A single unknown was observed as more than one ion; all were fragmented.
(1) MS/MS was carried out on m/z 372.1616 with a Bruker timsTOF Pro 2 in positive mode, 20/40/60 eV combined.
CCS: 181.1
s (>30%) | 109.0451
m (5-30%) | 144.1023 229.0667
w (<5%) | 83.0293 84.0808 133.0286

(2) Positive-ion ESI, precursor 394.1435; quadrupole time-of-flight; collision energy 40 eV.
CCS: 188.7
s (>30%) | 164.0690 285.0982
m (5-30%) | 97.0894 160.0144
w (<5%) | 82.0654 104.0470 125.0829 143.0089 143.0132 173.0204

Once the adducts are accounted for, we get 371.1543 from 372.1616 as [M+H]+; 371.1543 from 394.1435 as [M+Na]+.
Question: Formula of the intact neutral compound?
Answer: C21H22FNO4
Question: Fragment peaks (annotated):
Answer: from the [M+Na]+ precursor, 285.0982 C14H16NNaO4+, 164.0690 C7H11NNaO2+, 143.0132 C9H3O2+, 143.0089 C7H4NaO2+, 97.0894 C6H11N+
Question: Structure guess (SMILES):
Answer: O=C(OCC(=O)N1CCCCC1)c1ccccc1OCc1ccc(F)cc1
